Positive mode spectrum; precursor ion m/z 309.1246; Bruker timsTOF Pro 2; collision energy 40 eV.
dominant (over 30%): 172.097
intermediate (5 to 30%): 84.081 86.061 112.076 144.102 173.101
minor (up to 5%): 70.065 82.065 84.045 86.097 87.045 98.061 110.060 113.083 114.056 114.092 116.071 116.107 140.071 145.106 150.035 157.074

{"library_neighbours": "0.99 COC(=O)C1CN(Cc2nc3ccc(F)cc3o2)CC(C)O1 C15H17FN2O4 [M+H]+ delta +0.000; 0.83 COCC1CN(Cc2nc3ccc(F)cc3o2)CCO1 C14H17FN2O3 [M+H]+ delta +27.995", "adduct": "[M+H]+", "candidate_formulas": "C15H17FN2O4 (+0.3 ppm), C12H21ClF4O2 (+2.3 ppm), C10H20F4N2O2S (-2.7 ppm), C6H16F4N8S (+6.0 ppm); 44 CHNOPSFCl formulas within 10 ppm", "formula": "C15H17FN2O4", "smiles": "COC(=O)C1CN(Cc2nc3cc(F)ccc3o2)CC(C)O1"}
